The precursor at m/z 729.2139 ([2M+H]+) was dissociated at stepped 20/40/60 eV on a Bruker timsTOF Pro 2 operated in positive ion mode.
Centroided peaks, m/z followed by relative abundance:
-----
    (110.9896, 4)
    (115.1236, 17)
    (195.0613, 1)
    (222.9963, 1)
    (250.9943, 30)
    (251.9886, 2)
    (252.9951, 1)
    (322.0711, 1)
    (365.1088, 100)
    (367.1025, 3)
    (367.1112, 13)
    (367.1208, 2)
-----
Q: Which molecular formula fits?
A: C16H20N4O2S2
Q: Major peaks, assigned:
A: 250.9943 C10H7N2O2S2+, 115.1236 C6H15N2+, 110.9896 C5H3OS+
Q: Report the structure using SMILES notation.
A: N1(CC)CCN(C(=O)Cc2csc(NC(=O)c3cccs3)n2)CC1
